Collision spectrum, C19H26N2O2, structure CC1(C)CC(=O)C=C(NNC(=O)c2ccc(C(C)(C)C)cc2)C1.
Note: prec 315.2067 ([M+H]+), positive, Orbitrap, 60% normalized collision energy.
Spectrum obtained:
161.096  100, 68.013  27, 144.044  14, 146.072  13, 139.050  11, 69.070  10, 124.075  10, 57.070  9, 71.085  8, 111.080  7, 105.070  6, 91.054  6, 96.081  6, 83.049  6, 138.091  5, 43.054  5, 79.054  4, 41.039  4, 93.070  4, 123.068  4
